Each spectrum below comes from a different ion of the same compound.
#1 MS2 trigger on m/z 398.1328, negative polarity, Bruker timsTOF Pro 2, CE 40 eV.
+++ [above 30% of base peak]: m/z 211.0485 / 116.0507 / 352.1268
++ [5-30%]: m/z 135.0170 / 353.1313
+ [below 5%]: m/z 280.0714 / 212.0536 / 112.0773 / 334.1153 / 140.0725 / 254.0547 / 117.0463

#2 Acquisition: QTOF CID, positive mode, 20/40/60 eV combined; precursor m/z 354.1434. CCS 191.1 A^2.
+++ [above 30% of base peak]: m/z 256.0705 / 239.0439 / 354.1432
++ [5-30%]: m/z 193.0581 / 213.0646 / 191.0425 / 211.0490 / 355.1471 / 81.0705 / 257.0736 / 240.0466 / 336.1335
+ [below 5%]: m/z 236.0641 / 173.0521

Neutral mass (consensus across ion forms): 353.1346 from 398.1328 as [M+HCOO]-; 353.1361 from 354.1434 as [M+H]+
Determine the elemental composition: C17H18F3N3O2. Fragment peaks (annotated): from the [M+HCOO]- precursor, 352.1268 C17H17F3N3O2-; 280.0714 C13H9F3N3O-; 211.0485 C10H6F3N2-; 135.0170 C4H2F3N2-; 116.0507 C8H6N-. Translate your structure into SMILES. O=C(NC1CCC(O)CC1)c1ccc(-n2ccc(C(F)(F)F)n2)cc1.
